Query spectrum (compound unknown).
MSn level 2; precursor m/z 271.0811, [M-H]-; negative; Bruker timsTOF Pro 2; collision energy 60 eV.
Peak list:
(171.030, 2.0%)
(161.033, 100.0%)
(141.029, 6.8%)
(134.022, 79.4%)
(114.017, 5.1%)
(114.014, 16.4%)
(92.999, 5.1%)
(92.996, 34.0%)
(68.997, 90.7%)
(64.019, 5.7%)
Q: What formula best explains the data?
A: C11H11F3N4O
Q: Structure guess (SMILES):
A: N#CCCCNC(=O)Nc1cc(C(F)(F)F)ccn1
